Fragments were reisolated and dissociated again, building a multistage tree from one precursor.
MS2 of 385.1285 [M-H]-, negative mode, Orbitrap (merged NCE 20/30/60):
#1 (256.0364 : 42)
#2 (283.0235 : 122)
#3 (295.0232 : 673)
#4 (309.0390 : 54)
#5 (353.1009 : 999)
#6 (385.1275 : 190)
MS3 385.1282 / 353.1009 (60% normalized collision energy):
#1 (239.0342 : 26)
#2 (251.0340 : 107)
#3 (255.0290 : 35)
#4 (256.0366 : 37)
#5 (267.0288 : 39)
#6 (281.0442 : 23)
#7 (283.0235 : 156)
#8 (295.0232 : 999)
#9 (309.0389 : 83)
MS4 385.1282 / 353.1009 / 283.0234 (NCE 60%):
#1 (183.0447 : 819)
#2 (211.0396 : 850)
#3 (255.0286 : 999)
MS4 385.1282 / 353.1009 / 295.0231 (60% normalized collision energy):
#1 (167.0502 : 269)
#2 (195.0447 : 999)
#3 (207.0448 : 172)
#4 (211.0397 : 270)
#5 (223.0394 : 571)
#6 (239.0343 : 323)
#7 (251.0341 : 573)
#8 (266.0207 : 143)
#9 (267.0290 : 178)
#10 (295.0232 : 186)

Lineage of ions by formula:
C21H21O7-, minus CH4O gives C20H17O6-, minus C5H10 gives C15H7O6-
C21H21O7-, minus CH4O gives C20H17O6-, minus C4H10 gives C16H7O6-
Formula: C21H22O7
Class: Anthraquinones
Smiles: CCCCCC(OC)c1c(O)cc2c(c1O)C(=O)c1c(O)cc(O)cc1C2=O
Name: 1,3,6,8-Tetrahydroxy-2-[(1S)-1-methoxyhexyl]anthracene-9,10-dione
Main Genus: Aspergillus
